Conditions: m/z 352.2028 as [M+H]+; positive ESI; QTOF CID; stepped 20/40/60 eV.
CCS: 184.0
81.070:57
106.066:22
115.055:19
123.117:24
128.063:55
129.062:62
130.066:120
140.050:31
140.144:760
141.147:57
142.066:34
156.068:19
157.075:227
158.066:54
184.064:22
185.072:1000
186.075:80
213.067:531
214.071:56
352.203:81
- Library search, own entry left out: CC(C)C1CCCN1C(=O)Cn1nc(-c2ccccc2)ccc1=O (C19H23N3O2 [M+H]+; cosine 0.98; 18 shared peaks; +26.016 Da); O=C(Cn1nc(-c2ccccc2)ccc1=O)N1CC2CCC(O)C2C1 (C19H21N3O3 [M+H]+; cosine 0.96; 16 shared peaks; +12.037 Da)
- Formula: C21H25N3O2
- Resolved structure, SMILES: O=C(Cn1nc(-c2ccccc2)ccc1=O)N1CCCC2(CCCC2)C1
- Best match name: 2-(2-{7-azaspiro[4.5]decan-7-yl}-2-oxoethyl)-6-phenyl-2,3-dihydropyridazin-3-one
